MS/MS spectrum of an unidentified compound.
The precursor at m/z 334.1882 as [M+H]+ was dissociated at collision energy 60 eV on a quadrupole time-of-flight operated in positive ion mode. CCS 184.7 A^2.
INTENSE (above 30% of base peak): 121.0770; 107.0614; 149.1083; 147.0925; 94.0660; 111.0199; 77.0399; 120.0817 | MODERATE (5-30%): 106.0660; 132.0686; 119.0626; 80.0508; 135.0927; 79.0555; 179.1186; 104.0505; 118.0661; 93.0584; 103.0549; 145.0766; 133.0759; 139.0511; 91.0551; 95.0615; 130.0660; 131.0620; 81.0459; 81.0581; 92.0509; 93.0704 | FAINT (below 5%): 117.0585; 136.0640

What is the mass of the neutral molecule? 333.1801
Assign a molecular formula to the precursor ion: C16H24N5O3+
Peak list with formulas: 149.1083 C9H13N2+, 121.0770 C7H9N2+, 107.0614 C6H7N2+
Which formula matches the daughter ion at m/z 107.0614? C6H7N2+
Formula: C16H23N5O3
RDBE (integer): 8
Any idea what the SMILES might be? CCOc1cc(C(=O)NC2CCCc3cnn(CCOC)c32)n[nH]1
